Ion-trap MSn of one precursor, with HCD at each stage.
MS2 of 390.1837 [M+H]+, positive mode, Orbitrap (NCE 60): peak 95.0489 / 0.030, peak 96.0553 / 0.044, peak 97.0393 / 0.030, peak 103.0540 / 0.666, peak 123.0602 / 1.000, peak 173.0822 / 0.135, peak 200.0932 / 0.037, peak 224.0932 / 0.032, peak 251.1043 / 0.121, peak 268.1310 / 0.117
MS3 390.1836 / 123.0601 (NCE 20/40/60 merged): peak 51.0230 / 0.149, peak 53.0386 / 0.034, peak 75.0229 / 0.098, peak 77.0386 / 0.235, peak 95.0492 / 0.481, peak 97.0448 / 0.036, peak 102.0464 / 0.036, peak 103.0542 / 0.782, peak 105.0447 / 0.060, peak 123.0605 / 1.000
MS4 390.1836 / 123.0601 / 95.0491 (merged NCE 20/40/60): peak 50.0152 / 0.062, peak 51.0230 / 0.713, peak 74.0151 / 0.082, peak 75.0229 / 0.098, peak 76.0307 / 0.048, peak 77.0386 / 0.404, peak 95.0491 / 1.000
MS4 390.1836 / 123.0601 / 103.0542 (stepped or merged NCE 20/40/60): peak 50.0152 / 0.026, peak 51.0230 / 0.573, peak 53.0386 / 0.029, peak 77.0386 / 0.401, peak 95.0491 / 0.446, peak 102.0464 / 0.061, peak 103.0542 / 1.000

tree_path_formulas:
C21H21FN7+, minus C13H13N7 gives C8H8F+, minus FH gives C8H7+
FORMULA: C21H20FN7
NAME: ilginatinib
SMILES: CC(Nc1cc(-c2cnn(C)c2)cc(Nc2cnccn2)n1)c1ccc(F)cc1
